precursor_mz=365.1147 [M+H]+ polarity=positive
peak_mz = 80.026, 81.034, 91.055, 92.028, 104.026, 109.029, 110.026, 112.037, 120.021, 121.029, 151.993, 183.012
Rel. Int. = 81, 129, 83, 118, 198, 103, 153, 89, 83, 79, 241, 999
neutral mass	364.1068
formula	C15H19F3N2O3S
fragments	183.012 C8H7O3S+; 151.993 C7H4O2S+; 112.037 C3H5F3N+; 104.026 C7H4O+
groups	amide; sulfone; tertiary amine; benzene ring; piperidine; trifluoromethyl
smiles	CS(=O)(=O)c1ccccc1C(=O)NC1CCN(CC(F)(F)F)CC1
name	2-methanesulfonyl-N-[1-(2,2,2-trifluoroethyl)piperidin-4-yl]benzamide
instrument	Bruker timsTOF Pro 2
collision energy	60 eV
ccs	172.8
